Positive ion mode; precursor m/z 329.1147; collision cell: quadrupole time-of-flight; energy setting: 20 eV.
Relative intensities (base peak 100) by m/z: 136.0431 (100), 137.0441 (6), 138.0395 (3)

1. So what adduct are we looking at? [M+H]+
2. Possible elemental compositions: C12H19F3N2O3S (+1.8 ppm), C12H22FO7P (-3.9 ppm), C12H14F2N6O3 (-6.5 ppm), C14H18ClFN4O2 (-8.6 ppm); 67 CHNOPSFCl formulas within 10 ppm
3. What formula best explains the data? C12H19F3N2O3S
4. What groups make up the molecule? sulfone, urea, trifluoromethyl
5. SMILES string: O=C(NC1CCCC(C(F)(F)F)C1)N1CCS(=O)(=O)CC1
